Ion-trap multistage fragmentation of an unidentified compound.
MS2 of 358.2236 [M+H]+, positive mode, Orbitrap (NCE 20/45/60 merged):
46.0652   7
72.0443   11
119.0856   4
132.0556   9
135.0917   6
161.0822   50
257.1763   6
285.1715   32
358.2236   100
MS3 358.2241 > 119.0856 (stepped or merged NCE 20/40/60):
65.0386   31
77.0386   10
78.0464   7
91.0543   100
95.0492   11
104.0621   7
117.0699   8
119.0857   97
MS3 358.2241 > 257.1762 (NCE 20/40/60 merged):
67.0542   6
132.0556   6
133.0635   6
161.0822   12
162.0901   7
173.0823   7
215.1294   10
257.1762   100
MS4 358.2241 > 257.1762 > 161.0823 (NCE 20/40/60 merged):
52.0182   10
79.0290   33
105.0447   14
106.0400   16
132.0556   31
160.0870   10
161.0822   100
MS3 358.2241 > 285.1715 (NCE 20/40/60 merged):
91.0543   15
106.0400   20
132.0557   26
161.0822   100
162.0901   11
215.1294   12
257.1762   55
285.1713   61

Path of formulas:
C19H28N5O2+ -(C10H17N5O2)-> C9H11+
C19H28N5O2+ -(C4H7NO2)-> C15H21N4+ -(C7H12)-> C8H9N4+
C19H28N5O2+ -(C3H7NO)-> C16H21N4O+
Determine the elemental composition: C19H27N5O2
Molecular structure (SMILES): CCc1nc(C#N)cc(N2CCC(C3CCC(C(=O)N(C)C)O3)CC2)n1
